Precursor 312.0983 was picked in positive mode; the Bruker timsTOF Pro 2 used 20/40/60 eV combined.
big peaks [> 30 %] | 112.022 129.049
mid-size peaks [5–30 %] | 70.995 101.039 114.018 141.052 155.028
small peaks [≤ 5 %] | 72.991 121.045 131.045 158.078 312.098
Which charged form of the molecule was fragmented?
[M+H]+
What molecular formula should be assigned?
C14H15F2N3OS
What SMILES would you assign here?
Cc1nc(CNC(=O)NCCc2c(F)cccc2F)cs1
